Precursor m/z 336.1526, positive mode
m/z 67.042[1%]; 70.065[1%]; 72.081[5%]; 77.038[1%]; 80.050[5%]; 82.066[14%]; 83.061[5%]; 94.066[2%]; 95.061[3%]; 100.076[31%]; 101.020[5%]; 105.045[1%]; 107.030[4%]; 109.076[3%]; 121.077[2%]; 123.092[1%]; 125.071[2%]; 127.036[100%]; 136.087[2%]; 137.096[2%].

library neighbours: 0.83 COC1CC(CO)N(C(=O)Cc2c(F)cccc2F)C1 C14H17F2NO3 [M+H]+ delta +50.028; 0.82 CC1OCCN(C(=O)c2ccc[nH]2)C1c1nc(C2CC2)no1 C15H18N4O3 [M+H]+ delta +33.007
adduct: [M+H]+
neutral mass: 335.1445
candidate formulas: C10H19F2N9S (+0.3 ppm), C14H20F3N3O3 (-1.1 ppm), C17H19F2N3O2 (+2.4 ppm), C22H22ClN (+3.7 ppm), C14H26ClN3O2S (+5.7 ppm); 45 CHNOPSFCl formulas within 10 ppm
formula: C17H19F2N3O2
smiles: Cn1cc(C2(C)CN(C(=O)Cc3cc(F)ccc3F)CCO2)cn1
instrument: Bruker timsTOF Pro 2
collision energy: 60 eV
ccs: 166.7
